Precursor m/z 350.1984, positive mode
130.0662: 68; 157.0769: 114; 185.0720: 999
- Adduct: [M+H]+
- Chemical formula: C20H23N5O
- Major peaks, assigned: 185.0720 C11H9N2O+, 157.0769 C10H9N2+, 130.0662 C9H8N+
- Structural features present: amide, benzene ring, piperidine, imidazole, pyrazole
- SMILES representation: Cc1cc(C(=O)N2CCC(Cc3ncc[nH]3)CC2)ccc1-n1cccn1
- Instrument: Bruker timsTOF Pro 2
- CE: 40 eV
- Collision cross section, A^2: 191.1
